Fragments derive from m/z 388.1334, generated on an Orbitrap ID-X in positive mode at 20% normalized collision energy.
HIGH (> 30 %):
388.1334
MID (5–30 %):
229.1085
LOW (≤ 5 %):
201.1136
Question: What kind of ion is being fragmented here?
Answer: [M+H]+
Question: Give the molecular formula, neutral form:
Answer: C19H19ClFN5O
Question: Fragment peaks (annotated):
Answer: 229.1085 C12H13N4O+
Question: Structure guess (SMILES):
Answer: n12ccccc1nnc2N1CCC(C(=O)NCc2ccc(F)c(Cl)c2)CC1
Question: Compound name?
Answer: N-[(3-CHLORO-4-FLUOROPHENYL)METHYL]-1-{[1,2,4]TRIAZOLO[4,3-A]PYRIDIN-3-YL}PIPERIDINE-4-CARBOXAMIDE
